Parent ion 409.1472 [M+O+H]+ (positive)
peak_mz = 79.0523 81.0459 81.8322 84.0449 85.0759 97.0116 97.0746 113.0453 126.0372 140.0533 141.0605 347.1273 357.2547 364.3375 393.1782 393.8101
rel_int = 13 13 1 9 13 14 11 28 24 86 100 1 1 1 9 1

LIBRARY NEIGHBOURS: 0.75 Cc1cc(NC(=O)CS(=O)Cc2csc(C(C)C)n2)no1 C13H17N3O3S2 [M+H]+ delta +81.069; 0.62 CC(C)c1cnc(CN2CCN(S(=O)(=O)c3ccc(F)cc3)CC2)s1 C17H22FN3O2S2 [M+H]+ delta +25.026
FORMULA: C19H25ClN4OS
GROUPS: amide, tertiary amine, benzene ring, piperazine, thiazole, aryl chloride
SMILES: CC(C)c1cnc(CN2CCN(CC(=O)Nc3ccccc3Cl)CC2)s1
INSTRUMENT: Bruker timsTOF Pro 2
COLLISION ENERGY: 40 eV
CCS: 201.7
